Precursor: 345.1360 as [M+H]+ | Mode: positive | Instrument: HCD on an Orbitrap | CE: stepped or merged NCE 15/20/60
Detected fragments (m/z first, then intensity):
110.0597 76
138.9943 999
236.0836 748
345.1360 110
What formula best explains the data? C19H21ClN2O2
Structural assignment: c1cccc(C(=O)N2CCC(COc3ncccc3C)CC2)c1Cl
